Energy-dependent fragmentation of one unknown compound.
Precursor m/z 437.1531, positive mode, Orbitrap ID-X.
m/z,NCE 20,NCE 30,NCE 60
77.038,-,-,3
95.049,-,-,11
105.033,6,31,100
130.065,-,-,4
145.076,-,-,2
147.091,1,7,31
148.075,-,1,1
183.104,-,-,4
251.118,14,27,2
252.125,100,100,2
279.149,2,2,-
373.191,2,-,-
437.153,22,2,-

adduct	[M+H]+
fragments	251.118 C16H15N2O+, 147.091 C9H11N2+, 105.033 C7H5O+, 95.049 C6H7O+
formula	C24H24N2O4S
smiles	O=C(c1ccccc1)N1CCCc2cc(NS(=O)(=O)CCOc3ccccc3)ccc21
